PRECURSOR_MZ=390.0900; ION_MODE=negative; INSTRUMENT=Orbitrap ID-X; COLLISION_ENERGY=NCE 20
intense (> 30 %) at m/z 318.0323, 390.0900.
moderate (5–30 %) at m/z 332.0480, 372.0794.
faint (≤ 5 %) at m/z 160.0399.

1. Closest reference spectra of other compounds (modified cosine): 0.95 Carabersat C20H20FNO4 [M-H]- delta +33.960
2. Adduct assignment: [M-H]-
3. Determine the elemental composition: C20H19ClFNO4
4. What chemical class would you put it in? Benzopyrans / 1-benzopyrans
5. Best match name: Tonabersat
6. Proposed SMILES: CC(=O)c1ccc2c(c1)C(NC(=O)c1ccc(F)c(Cl)c1)C(O)C(C)(C)O2
